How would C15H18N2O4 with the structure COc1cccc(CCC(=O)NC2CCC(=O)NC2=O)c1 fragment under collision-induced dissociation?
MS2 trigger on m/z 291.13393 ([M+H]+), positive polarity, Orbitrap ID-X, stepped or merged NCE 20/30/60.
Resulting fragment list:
79.05393 13 C6H7+
84.04407 15 C4H6NO+
91.05395 11 C7H7+
105.06963 37 C8H9+
121.06458 43 C8H9O+
129.06556 20 C5H9N2O2+
135.08019 71 C9H11O+
163.07516 100 C10H11O2+
